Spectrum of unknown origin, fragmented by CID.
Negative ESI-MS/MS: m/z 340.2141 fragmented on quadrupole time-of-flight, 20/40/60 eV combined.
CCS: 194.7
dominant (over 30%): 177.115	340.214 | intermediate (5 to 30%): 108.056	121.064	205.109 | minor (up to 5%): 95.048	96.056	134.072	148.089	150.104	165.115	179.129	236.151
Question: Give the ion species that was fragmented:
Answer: [M-H]-
Question: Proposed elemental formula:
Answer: C19H27N5O
Question: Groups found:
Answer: amide, tertiary amine, benzene ring, piperidine
Question: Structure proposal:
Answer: Cc1nc(C2CCCCN2CC(=O)N(C)Cc2ccccc2C)n[nH]1
